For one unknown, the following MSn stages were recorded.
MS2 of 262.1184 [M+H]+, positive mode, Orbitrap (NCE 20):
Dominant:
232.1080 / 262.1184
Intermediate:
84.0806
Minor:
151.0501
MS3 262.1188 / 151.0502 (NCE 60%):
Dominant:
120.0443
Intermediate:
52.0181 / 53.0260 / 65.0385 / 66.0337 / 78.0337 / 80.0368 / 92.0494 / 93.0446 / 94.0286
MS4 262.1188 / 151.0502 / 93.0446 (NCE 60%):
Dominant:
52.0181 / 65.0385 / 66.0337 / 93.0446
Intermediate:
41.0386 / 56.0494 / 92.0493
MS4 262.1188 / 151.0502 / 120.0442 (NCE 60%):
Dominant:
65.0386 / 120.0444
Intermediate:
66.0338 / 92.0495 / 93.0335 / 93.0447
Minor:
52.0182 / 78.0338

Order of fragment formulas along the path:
C13H16N3O3+, minus C6H9NO gives C7H7N2O2+, minus C2H2O2 gives C5H5N2+
C13H16N3O3+, minus C6H9NO gives C7H7N2O2+, minus HNO gives C7H6NO+
Formula	C13H15N3O3
Smiles	CCC1(c2nc(-c3ccncc3OC)no2)COC1
